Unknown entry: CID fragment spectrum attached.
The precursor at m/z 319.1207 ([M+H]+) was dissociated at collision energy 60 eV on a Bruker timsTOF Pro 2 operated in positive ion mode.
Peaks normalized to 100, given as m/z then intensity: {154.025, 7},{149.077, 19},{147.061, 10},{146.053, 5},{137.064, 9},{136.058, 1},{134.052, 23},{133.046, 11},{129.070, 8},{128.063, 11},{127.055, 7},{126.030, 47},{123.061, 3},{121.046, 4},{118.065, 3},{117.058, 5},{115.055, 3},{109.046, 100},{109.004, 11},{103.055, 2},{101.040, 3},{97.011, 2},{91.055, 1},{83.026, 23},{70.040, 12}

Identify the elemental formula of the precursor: C15H16FN4O3+
Propose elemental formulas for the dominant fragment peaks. 134.052 C9H7F+, 126.030 C4H4N3O2+, 109.046 C7H6F+
Are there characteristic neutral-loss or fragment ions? 109.046 = fluorobenzyl
Which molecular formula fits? C15H15FN4O3
Contained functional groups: amide; aniline nitrogen; benzene ring; pyrimidine; aryl fluoride
What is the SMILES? CC1c2cc(F)ccc2CCN1C(=O)c1[nH]c(=O)[nH]c(=O)c1N
